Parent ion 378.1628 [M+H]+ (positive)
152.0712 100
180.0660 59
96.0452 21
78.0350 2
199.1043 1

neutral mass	377.1551
formula	C19H21F2N3O3
fragments	180.0660 C9H10NO3+
smiles	CC(O)(Cn1ccccc1=O)C(=O)N1CCN(c2c(F)cccc2F)CC1
instrument	Bruker timsTOF Pro 2
collision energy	20/40/60 eV combined
ccs	176.4
